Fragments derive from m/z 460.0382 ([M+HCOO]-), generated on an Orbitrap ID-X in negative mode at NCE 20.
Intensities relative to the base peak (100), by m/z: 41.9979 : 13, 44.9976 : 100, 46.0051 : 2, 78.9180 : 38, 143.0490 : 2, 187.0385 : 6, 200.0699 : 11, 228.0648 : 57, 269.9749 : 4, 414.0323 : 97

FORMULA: C20H18BrNO4
SMILES: COc1ccc(Br)c(C(=O)NCC(O)c2ccc(-c3ccco3)cc2)c1
